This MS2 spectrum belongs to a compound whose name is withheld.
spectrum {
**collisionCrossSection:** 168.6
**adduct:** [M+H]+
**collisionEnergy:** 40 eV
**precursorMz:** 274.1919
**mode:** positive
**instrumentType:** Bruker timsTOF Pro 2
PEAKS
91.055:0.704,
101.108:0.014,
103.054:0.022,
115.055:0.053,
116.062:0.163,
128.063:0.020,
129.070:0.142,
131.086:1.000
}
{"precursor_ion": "C16H24N3O+", "formula": "C16H23N3O", "smiles": "CC(=Cc1ccccc1)CN1CCCN(C(N)=O)CC1", "name": "4-(2-methyl-3-phenylprop-2-en-1-yl)-1,4-diazepane-1-carboxamide"}
